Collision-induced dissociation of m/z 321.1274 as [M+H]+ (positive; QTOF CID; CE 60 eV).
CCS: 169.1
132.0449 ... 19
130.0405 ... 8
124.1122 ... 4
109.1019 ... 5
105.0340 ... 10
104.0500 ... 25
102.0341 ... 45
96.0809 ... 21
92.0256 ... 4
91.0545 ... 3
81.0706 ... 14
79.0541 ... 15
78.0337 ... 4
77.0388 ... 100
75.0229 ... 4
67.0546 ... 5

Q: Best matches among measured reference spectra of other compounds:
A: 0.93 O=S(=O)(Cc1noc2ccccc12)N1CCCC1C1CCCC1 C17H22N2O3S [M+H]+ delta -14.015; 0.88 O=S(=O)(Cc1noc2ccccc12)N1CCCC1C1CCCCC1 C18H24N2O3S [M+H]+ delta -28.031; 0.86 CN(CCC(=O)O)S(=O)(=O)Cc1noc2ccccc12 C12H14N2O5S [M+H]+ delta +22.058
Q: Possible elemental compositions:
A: C16H20N2O3S (+2.1 ppm), C14H25O4PS (-3.1 ppm), C17H21O4P (+7.4 ppm), C14H19F3N2OS (+9.7 ppm); 55 CHNOPSFCl formulas within 10 ppm
Q: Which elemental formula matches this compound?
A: C16H20N2O3S
Q: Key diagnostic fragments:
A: 77.0388 = phenyl
Q: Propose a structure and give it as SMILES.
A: O=S(=O)(Cc1noc2ccccc12)N1CCCC1C1CCC1
